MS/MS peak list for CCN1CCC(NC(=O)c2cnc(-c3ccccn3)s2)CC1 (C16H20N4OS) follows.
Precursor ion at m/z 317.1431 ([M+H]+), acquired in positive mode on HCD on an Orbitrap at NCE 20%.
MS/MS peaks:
- 112.112   35%
- 163.032   2%
- 189.012   4%
- 272.085   4%
- 317.143   100%
